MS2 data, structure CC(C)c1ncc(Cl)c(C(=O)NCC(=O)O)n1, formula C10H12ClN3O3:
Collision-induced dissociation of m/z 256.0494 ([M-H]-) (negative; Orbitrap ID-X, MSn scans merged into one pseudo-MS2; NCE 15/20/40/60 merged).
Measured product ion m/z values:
<masses>256.049 212.059 184.064 176.083 160.051 155.038 121.077 41.998</masses>
<heights>37 25 37 100 26 12 11 15</heights>
